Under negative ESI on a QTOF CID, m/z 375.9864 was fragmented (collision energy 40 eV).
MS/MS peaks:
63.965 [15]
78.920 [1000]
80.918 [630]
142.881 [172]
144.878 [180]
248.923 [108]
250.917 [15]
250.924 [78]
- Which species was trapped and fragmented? [M-H]-
- MolecularFormula: C13H16BrNO5S
- Formula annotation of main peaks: 248.923 C7H6BrO3S-; 78.920 Br-
- What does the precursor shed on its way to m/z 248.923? C6H9NO2
- Informative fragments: 78.920 = bromide
- Putative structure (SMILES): COc1ccc(Br)c(S(=O)(=O)N2CCCCC2C(=O)O)c1
